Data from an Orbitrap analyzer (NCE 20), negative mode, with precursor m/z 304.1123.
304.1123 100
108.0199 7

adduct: [M-H]-
formula: C15H19N3O2S
fragments: 108.0199 C4H2N3O-
rdbe: 8
smiles: C1(Cn2cc(NC(=O)Cc3ccsc3)cn2)CCCCO1
